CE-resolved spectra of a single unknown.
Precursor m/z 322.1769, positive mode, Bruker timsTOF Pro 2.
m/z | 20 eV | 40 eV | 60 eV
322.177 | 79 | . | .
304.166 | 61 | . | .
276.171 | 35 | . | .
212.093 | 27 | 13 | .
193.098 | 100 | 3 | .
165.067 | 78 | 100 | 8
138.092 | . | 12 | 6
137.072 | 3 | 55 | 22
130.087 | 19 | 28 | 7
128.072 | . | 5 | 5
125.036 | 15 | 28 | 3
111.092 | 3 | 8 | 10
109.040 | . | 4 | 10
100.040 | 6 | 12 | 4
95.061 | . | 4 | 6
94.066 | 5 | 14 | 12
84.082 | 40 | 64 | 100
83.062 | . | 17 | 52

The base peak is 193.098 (C10H13N2O2+) when the collision energy is low and 84.082 (C5H10N+) when it is high.
Adduct: [M+H]+
Formula: C16H23N3O4
Smiles: o1nc(C2CCCC2)nc1CCC(=O)N1CCCCC1C(=O)O
